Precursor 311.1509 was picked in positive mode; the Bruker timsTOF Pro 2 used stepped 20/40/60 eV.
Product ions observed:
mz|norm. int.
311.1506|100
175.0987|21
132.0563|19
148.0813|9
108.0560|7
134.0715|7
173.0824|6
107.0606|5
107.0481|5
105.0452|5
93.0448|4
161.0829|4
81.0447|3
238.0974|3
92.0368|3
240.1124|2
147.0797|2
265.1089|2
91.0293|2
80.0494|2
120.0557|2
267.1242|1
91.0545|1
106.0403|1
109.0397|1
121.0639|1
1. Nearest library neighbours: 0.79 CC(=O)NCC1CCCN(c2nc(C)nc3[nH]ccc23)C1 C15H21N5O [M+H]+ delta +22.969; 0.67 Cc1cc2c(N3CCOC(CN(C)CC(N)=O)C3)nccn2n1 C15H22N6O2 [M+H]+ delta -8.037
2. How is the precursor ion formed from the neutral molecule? [M+H]+
3. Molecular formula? C17H18N4O2
4. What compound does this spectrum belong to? 3-(4-{2-methyl-7H-pyrrolo[2,3-d]pyrimidin-4-yl}morpholin-2-yl)phenol
5. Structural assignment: c1ccc(C2CN(c3nc(C)nc4[nH]ccc34)CCO2)cc1O
